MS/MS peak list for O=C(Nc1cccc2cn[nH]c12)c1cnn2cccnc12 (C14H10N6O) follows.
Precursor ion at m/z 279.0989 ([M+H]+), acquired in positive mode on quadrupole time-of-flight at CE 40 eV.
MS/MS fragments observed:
strong (> 30 %)	146.035 [C7H4N3O+]
medium (5–30 %)	234.077	118.040 [C6H4N3+]	261.089 [C14H9N6+]
weak (≤ 5 %)	207.069	91.030
CCS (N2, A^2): 158.4
